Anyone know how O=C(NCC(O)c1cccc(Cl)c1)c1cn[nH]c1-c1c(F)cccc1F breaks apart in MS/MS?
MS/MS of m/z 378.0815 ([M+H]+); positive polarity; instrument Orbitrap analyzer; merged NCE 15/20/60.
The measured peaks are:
Intense (above 30% of base peak): m/z 207.0365 [C10H5F2N2O+]
Moderate (5-30%): m/z 151.0353	152.0306	180.0255	360.0708 [C18H13ClF2N3O+]
Faint (below 5%): m/z 154.0417 [C8H9ClN+]
